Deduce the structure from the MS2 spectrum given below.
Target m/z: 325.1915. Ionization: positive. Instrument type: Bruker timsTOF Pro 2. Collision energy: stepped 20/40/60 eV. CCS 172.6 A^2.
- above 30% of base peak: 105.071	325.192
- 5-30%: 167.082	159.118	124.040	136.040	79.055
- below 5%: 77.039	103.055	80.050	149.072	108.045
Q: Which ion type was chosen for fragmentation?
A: [M+H]+
Q: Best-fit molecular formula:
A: C20H24N2O2
Q: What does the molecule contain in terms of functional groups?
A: carboxylic acid; tertiary amine; benzene ring; pyridine
Q: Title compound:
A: 2-({methyl[2-(4-methylphenyl)cyclopentyl]amino}methyl)pyridine-3-carboxylic acid
Q: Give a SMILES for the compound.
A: Cc1ccc(C2CCCC2N(C)Cc2ncccc2C(=O)O)cc1
